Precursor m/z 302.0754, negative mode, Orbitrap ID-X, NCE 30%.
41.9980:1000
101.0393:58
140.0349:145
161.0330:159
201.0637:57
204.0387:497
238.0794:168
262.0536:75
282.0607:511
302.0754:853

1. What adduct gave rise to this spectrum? [M-H]-
2. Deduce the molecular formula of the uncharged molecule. C12H12F3N3O3
3. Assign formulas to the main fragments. 238.0794 C11H10F2N3O-; 204.0387 C7H5F3N3O-; 161.0330 C6H4F3N2-; 140.0349 C6H6NO3-; 41.9980 CNO-
4. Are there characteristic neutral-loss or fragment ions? 41.9980 = cyanate
5. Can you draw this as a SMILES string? Cc1cc(C(F)(F)F)nc(C(=O)NCC2(C(=O)O)CC2)n1
